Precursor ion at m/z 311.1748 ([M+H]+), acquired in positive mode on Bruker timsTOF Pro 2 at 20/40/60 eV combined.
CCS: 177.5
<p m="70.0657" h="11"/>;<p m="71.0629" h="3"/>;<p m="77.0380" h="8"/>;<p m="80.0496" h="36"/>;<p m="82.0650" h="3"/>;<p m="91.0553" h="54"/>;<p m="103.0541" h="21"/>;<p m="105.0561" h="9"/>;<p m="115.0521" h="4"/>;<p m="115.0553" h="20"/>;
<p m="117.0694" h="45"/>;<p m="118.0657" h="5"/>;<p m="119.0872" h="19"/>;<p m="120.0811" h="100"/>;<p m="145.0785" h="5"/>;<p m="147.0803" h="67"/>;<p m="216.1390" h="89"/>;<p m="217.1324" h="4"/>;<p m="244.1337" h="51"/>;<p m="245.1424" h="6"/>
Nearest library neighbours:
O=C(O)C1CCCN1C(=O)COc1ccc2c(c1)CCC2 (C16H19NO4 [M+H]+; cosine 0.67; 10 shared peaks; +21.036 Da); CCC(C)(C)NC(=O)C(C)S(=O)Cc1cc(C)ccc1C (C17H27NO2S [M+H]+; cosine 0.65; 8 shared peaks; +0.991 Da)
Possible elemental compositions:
C19H22N2O2 (-1.9 ppm), C14H25F3N2S (-4.9 ppm), C14H28ClFN2S (+9.5 ppm); 25 CHNOPSFCl formulas within 10 ppm
What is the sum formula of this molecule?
C19H22N2O2
What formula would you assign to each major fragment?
244.1337 C15H18NO2+; 216.1390 C14H18NO+; 147.0803 C10H11O+; 120.0811 C8H10N+; 117.0694 C9H9+; 103.0541 C8H7+; 91.0553 C7H7+; 80.0496 C5H6N+
SMILES:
O=C(COc1ccc2c(c1)CCC2)N1CCCC1c1ccc[nH]1
